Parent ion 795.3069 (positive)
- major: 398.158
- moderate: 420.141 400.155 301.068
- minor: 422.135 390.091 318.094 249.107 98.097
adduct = [2M+H]+
formula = C18H27N3O3S2
smiles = CC12CC(CN1C(=O)NCCc1ccc(S(=O)(=O)N3CCCCC3)s1)C2
instrument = Bruker timsTOF Pro 2
collision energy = 40 eV
ccs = 273.5
